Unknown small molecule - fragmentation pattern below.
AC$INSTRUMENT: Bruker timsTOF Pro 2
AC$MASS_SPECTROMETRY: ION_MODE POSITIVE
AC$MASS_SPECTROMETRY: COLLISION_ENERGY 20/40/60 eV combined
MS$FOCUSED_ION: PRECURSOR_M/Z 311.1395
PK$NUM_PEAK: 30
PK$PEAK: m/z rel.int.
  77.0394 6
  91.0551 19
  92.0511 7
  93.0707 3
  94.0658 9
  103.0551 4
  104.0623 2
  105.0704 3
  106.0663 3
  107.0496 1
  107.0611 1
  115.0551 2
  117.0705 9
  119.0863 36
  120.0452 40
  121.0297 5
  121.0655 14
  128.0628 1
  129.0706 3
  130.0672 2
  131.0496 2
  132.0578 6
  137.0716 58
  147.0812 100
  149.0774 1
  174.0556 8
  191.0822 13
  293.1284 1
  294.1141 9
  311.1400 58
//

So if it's [M+H]+, the molecule itself is 311.1395 - 1.0073 = 310.1322 Da.
Accurate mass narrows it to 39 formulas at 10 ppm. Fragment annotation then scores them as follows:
C18H18N2O3 +1.6 ppm, 97%
C15H19FN2O4 -2.1 ppm, 100%
C13H19ClN6O +4.3 ppm, 97%
C11H15FN8O2 +6.5 ppm, 100%
Rather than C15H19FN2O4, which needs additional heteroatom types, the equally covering C18H18N2O3 is selected (+1.6 ppm, RDBE 11).
Main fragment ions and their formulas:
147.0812 C10H11O+, loss of C8H8N2O2
137.0716 C7H9N2O+, loss of C11H10O2
120.0452 C7H6NO+, loss of C11H13NO2
119.0863 C9H11+, loss of C9H8N2O3
91.0551 C7H7+, loss of C11H12N2O3; benzyl/tropylium
Substructure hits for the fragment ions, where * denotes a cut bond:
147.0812 *C1CCc2cc(C)ccc2O1
137.0716 *Nc1ccc(C(N)=O)cc1
120.0452 *c1ccc(C(N)=O)cc1
119.0863 *CCc1cc(C)ccc1*
The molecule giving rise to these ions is Cc1ccc2c(c1)CCC(C(=O)Nc1ccc(C(N)=O)cc1)O2 (C18H18N2O3).
